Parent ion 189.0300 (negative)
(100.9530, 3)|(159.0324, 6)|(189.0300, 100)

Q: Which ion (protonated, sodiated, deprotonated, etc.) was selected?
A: [M-H]-
Q: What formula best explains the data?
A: C9H6N2O3
Q: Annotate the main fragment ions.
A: 159.0324 C9H5NO2-
Q: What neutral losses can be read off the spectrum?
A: NO (nitric oxide) to 159.0324
Q: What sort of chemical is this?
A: Nitroquinolines and derivatives
Q: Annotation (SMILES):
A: O=[N+]([O-])c1ccc(O)c2ncccc12
Q: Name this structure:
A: Nitroxoline
Q: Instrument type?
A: Orbitrap ID-X
Q: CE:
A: NCE 20%
